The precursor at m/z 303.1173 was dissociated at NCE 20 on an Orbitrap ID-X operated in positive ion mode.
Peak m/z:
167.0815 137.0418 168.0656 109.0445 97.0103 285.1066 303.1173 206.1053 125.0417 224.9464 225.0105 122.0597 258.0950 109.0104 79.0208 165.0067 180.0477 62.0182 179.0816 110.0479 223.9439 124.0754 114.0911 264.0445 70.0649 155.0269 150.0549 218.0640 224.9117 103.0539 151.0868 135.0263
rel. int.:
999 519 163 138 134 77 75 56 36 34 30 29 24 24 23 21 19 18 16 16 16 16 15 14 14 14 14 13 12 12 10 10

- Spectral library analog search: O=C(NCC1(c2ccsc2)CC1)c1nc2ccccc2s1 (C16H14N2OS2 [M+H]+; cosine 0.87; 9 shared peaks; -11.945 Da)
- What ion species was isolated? [M+H]+
- Anyone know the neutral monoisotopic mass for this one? 302.1089
- Candidate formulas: C21H15FO (-2.2 ppm), C14H12F2N6 (+2.9 ppm), C13H17ClF2N4 (-3.2 ppm), C16H18N2O2S (+3.7 ppm); 23 CHNOPSFCl formulas within 5 ppm
- Which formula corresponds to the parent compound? C16H18N2O2S
- Identify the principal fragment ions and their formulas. 167.0815 C8H11N2O2+, 137.0418 C8H9S+, 97.0103 C5H5S+
